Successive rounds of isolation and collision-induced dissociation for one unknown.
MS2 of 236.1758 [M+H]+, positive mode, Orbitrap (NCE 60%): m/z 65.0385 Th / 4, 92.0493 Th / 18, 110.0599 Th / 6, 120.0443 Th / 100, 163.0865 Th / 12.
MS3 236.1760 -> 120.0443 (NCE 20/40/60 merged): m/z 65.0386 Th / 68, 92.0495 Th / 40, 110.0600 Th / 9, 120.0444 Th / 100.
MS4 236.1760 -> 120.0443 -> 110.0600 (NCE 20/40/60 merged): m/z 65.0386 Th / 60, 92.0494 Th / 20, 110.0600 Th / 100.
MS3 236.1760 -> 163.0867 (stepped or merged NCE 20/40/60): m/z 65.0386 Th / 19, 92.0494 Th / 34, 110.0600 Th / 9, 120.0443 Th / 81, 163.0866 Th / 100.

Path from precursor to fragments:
C13H22N3O+ -(C6H16N2)-> C7H6NO+
C13H22N3O+ -(C4H11N)-> C9H11N2O+
1. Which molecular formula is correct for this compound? C13H21N3O
2. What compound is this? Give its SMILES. CCN(CC)CCNC(=O)c1ccc(N)cc1
3. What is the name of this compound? Procainamide
